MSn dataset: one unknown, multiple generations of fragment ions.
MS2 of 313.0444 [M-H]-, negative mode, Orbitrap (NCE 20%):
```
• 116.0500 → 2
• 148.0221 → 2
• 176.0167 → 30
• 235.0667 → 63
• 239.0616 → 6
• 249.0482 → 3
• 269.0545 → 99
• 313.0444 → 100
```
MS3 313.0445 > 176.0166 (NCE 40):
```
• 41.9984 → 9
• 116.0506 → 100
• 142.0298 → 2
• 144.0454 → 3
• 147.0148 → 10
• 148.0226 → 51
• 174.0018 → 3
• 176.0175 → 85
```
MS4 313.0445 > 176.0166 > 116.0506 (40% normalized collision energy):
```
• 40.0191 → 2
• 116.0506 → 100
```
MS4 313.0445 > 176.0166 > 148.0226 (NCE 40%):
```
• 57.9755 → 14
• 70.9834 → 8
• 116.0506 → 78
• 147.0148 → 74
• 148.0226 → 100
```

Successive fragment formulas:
C16H10FN2O2S- -(C7H4FNO)-> C9H6NOS- -(COS)-> C8H6N-
C16H10FN2O2S- -(C7H4FNO)-> C9H6NOS- -(CO)-> C8H6NS-
formula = C16H11FN2O2S
smiles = O=C1CSC2(C(=O)Nc3ccccc32)N1c1cccc(F)c1
name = 3'-(3-fluorophenyl)-1,3-dihydrospiro(2H-indole-3,2'-[1,3]thiazolidine)-2,4'-dione
